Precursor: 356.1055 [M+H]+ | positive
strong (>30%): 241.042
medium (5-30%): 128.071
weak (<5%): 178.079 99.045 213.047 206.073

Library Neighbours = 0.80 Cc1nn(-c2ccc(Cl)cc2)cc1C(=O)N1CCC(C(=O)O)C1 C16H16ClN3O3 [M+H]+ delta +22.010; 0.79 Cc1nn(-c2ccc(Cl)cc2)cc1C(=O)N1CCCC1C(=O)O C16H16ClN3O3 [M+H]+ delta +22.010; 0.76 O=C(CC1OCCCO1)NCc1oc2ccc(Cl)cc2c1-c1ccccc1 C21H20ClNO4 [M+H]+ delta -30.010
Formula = C20H18ClNO3
Fragments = 241.042 C15H10ClO+, 178.079 C14H10+, 128.071 C6H10NO2+
Smiles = c1ccc(-c2c(CNC(=O)C3CCOC3)oc3ccc(Cl)cc23)cc1
Instrument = Bruker timsTOF Pro 2
Collision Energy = 20 eV
Ccs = 187.8
